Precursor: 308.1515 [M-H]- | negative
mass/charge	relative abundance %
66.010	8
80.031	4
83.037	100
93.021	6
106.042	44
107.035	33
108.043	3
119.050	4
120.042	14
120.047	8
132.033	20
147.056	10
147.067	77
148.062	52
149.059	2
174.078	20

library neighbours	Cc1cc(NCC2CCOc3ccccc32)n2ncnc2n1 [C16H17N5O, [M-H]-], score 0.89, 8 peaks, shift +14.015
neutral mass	309.1590
formula	C17H19N5O
smiles	Cc1cc(NC2CCOC(c3ccccc3)C2)n2ncnc2n1
instrument	Bruker timsTOF Pro 2
collision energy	60 eV
ccs	180.8
